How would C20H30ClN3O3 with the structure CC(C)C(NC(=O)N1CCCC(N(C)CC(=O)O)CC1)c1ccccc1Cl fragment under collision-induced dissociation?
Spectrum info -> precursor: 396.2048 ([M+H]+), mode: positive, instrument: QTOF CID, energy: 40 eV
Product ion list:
m/z | Intensity
--- | ---
141.103 | 75
125.016 | 127
124.076 | 32
98.097 | 1000
96.081 | 36
